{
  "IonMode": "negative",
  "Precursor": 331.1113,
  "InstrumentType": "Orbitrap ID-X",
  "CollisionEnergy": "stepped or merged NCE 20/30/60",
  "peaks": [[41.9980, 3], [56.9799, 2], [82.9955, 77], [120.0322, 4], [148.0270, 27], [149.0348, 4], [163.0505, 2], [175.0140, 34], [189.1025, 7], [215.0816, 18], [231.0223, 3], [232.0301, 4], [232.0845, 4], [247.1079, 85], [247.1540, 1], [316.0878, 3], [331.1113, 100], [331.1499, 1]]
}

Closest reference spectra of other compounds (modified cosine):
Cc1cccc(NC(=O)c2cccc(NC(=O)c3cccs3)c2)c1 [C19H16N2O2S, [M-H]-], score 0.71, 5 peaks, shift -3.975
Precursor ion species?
[M-H]-
State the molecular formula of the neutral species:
C17H20N2O3S
Identify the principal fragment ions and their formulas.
247.1079 C13H15N2O3-; 232.0845 C12H12N2O3-; 215.0816 C12H11N2O2-; 189.1025 C11H13N2O-; 82.9955 C4H3S-
Motif-indicating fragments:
41.9980 = cyanate
What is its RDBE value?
9
Q: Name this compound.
N-[3-methoxy-4-(pentanoylamino)phenyl]thiophene-2-carboxamide
Elucidated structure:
CCCCC(=O)Nc1ccc(NC(=O)c2cccs2)cc1OC
